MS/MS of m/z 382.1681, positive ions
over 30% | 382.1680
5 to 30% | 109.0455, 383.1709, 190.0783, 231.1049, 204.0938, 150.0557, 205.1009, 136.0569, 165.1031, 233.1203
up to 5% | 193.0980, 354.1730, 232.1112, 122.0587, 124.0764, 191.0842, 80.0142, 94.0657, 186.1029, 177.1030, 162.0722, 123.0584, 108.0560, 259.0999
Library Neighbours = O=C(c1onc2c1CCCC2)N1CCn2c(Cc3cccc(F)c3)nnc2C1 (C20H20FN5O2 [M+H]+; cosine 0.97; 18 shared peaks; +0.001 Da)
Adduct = [M+H]+
Formula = C20H20FN5O2
Smiles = O=C(c1onc2c1CCCC2)N1CCn2c(Cc3ccccc3F)nnc2C1
Instrument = Bruker timsTOF Pro 2
Collision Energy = 20/40/60 eV combined
Ccs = 195.4
